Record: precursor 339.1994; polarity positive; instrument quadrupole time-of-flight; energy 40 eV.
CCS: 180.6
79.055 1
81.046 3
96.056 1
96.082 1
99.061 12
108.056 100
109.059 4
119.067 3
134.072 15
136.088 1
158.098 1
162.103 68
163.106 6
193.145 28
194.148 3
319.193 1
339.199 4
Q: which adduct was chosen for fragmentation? [M+H]+
What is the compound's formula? C17H24F2N4O
Exercise: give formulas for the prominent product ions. 134.072 C7H8N3+; 108.056 C5H6N3+; 99.061 C6H8F+
What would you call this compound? 3,3-difluoro-N-methyl-N-[1-(pyridazin-3-yl)piperidin-4-yl]cyclohexane-1-carboxamide
Annotation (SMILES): CN(C(=O)C1CCCC(F)(F)C1)C1CCN(c2cccnn2)CC1
